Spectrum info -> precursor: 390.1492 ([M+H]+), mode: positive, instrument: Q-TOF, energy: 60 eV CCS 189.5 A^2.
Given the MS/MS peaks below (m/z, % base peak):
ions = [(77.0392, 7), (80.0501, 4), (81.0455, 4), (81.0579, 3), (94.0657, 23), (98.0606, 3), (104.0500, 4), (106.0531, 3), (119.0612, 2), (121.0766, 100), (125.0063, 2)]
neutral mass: 389.1409
fragments: 121.0766 C7H9N2+, 94.0657 C6H8N+, 77.0392 C6H5+
diagnostic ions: 77.0392 = phenyl
formula: C19H23N3O4S
rdbe: 10
groups: amide; sulfone; benzene ring; pyrazole
smiles: O=C(NC1CCCc2cn[nH]c21)C1(S(=O)(=O)c2ccccc2)CCOCC1
